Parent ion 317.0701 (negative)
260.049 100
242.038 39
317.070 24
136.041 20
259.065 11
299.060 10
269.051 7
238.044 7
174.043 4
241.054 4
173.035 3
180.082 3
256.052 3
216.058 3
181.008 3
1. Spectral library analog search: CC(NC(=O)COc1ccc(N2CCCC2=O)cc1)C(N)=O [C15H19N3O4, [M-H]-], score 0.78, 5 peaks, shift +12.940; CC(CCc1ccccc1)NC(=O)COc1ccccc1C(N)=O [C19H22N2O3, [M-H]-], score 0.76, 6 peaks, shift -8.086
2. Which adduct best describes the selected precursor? [M-H]-
3. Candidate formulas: C16H15ClN2O3 (+0.8 ppm), C9H17F3N4OS2 (-7.0 ppm), C11H12F6N2O2 (-9.2 ppm); 76 CHNOPSFCl formulas within 10 ppm
4. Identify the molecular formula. C16H15ClN2O3
5. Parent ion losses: H2O (water) to 299.060
6. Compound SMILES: c1ccc(OCC(=O)NCc2cccc(Cl)c2)c(C(N)=O)c1
7. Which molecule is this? 2-({[(3-chlorophenyl)methyl]carbamoyl}methoxy)benzamide
8. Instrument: Bruker timsTOF Pro 2
9. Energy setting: 20 eV
10. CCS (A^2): 174.8
